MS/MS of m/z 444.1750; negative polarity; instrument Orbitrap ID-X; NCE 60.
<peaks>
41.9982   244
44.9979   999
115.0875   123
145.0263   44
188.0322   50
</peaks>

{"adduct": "[M+HCOO]-", "formula": "C19H24F3N3O3", "fragments": "115.0875 C5H11N2O-; 41.9982 CNO-", "diagnostic_ions": "41.9982 = cyanate", "groups": "amide, benzene ring, piperidine, trifluoromethyl", "smiles": "CC(C)N(CC(N)=O)C(=O)C1CCN(C(=O)c2ccc(C(F)(F)F)cc2)CC1"}
